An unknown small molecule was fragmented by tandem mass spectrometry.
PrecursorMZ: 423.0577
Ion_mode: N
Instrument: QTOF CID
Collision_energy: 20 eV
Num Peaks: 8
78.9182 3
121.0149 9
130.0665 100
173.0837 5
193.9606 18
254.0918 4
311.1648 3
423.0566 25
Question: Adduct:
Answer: [M-H]-
Question: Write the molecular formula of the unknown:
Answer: C19H17BrN6O
Question: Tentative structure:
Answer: Cc1ccc(Cc2nnn(Cc3nc(Cc4cccc(Br)c4)no3)n2)cc1
